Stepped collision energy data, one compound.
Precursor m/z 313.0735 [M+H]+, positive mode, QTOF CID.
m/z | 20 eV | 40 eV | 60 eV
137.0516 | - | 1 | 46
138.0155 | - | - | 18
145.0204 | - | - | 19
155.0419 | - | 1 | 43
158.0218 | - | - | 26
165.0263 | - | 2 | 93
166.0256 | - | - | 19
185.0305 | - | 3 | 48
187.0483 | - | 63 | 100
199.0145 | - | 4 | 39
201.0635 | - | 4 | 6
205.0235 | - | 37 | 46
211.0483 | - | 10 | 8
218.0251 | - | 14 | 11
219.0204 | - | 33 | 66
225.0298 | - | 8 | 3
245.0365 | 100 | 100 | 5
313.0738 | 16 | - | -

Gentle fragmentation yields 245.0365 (C10H8F3N2S+) as the main ion, while stronger fragmentation makes 187.0483 (C8H6F3N2+) the main ion.
FORMULA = C13H11F3N4S
SMILES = Cc1cc(C(F)(F)F)c(C#N)c(SCCn2ccnc2)n1
